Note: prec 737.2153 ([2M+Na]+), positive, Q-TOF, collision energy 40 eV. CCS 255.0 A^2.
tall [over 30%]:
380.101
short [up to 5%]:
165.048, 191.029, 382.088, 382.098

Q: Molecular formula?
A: C16H18F3N3OS
Q: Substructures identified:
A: urea, benzene ring, thiazole, trifluoromethyl
Q: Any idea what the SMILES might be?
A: Cc1csc(C(C)NC(=O)NCc2ccccc2CC(F)(F)F)n1
